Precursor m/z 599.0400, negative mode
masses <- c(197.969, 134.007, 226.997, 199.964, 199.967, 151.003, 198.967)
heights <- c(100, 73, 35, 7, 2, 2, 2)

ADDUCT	[2M-H]-
NEUTRAL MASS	300.0238
FORMULA	C11H12N2O4S2
PRECURSOR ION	C22H23N4O8S4-
FRAGMENTS	197.969 C7H4NO2S2-, 134.007 C7H4NS-
SMILES	CC(C(=O)O)N(C)S(=O)(=O)c1ccc2ncsc2c1
INSTRUMENT	Bruker timsTOF Pro 2
COLLISION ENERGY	60 eV
CCS	218.2
